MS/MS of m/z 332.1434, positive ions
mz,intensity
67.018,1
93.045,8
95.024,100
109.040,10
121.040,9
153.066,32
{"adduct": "[M+H]+", "formula": "C17H21N3O2S", "fragments": "153.066 C7H9N2O2+, 121.040 C6H5N2O+, 109.040 C5H5N2O+, 95.024 C4H3N2O+, 93.045 C5H5N2+", "smiles": "COCCn1ccc(C(=O)N2CC(C)(C)Sc3ccccc32)n1", "instrument": "Bruker timsTOF Pro 2", "collision_energy": "60 eV", "ccs": "176.2"}
